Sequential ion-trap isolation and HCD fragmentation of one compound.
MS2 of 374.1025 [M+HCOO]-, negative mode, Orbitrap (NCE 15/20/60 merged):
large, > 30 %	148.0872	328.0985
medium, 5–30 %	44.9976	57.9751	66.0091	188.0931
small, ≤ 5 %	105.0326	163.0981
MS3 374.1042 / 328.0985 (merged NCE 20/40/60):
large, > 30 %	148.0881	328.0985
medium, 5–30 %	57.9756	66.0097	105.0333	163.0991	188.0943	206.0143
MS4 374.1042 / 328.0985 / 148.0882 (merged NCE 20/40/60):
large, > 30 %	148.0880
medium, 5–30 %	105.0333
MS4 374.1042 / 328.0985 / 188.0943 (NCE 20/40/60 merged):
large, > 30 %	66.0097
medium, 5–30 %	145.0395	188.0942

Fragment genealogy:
C15H16N7O3S-, minus CH2O2 gives C14H14N7OS-
So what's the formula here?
C14H15N7OS
Elucidated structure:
o1nc(-c2nn3c(-c4cc(CC(C)C)[nH]n4)nnc3s2)cc1C
